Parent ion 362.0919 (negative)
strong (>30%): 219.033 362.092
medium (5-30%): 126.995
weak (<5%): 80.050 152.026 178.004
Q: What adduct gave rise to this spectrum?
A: [M-H]-
Q: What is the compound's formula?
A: C17H18ClN3O4
Q: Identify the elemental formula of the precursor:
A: C17H17ClN3O4-
Q: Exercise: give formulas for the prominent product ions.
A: 219.033 C11H8ClN2O-; 126.995 C6H4ClO-
Q: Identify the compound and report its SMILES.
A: O=C(Nc1ccnc(Oc2ccccc2Cl)c1)N1CC(O)CC1CO
Q: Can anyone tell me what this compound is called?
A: (2S,4R)-N-[2-(2-chlorophenoxy)pyridin-4-yl]-4-hydroxy-2-(hydroxymethyl)pyrrolidine-1-carboxamide
Q: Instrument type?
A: Bruker timsTOF Pro 2
Q: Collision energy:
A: 20/40/60 eV combined
Q: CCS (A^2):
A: 190.7
